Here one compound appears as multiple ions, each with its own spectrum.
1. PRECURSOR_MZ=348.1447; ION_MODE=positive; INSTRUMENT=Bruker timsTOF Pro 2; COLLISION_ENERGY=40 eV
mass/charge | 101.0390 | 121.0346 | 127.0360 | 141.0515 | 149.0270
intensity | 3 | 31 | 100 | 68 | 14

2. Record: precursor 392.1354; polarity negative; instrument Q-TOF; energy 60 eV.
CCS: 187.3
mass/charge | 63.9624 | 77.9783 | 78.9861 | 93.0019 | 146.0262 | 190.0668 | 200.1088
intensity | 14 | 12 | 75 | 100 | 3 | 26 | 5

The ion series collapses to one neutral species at 347.1374 from 348.1447 as [M+H]+; 347.1372 from 392.1354 as [M+HCOO]-.
1. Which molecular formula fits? C16H23F2NO3S
2. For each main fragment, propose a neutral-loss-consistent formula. from the [M+HCOO]- precursor, 93.0019 C2H5O2S-, 78.9861 CH3O2S-, 77.9783 CH2O2S-, 63.9624 O2S-
3. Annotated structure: CC(C)(C)C(NC(=O)CCCS(C)(=O)=O)c1ccc(F)cc1F
